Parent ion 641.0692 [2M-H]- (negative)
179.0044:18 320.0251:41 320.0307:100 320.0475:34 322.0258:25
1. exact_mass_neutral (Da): 321.0380
2. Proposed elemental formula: C13H11ClF3NO3
3. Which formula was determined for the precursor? C26H21Cl2F6N2O6-
4. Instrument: Bruker timsTOF Pro 2
5. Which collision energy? 40 eV
6. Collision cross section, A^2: 255.5
